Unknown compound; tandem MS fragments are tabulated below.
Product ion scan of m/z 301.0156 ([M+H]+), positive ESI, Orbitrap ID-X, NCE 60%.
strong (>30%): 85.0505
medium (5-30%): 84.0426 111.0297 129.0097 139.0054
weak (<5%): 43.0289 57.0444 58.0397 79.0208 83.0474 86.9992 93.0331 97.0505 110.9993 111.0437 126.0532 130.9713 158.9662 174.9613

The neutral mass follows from [M+H]+ as 301.0156 - 1.0073 = 300.0083 Da.
formula_candidates=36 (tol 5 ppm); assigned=C10H9ClN4O3S; error=-0.2 ppm; rdbe=8
How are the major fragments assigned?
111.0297 C3H3N4O+, loss of C7H7ClO2S
85.0505 C2H5N4+, loss of C8H5ClO3S
84.0426 C2H4N4+, loss of C8H6ClO3S
Which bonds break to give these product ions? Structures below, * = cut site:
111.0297 *C(=O)Nc1ncn[nH]1
85.0505 *Nc1ncn[nH]1
84.0426 *Nc1ncn[nH]1
ID: n1cnc(NC(=O)CS(=O)(=O)c2ccc(Cl)cc2)[nH]1  FORMULA: C10H9ClN4O3S
